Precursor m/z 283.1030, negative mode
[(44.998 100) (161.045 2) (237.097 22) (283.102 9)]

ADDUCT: [M+HCOO]-
CANDIDATE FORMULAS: C10H17ClF2N2 (-0.1 ppm), C9H18O7 (-1.9 ppm), C8H13F3N4O (+2.7 ppm), C10H19FO3S (+3.8 ppm)
FORMULA: C9H18O7
FRAGMENTS: 237.097 C9H17O7-; 44.998 CHO2-
NEUTRAL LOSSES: CH2O2 (formic acid from the adduct) to 237.097
GROUPS: alcohol; glycoside
SMILES: CC(O)COC1OC(CO)C(O)C(O)C1O
INSTRUMENT: Orbitrap ID-X
COLLISION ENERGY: 15% (normalized)
